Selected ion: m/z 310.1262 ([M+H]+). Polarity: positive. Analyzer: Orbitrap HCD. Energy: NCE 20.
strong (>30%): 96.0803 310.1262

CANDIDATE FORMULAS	C19H19NOS (+0.6 ppm), C11H15N7O4 (+1.2 ppm), C14H14F3N5 (-3.9 ppm); 17 CHNOPSFCl formulas within 5 ppm
FORMULA	C19H19NOS
FRAGMENTS	96.0803 C6H10N+
GROUPS	ketone; tertiary amine; benzene ring; thiophene
SMILES	CN1CCC(=C2c3ccccc3CC(=O)c3sccc32)CC1
NAME	ketotifen
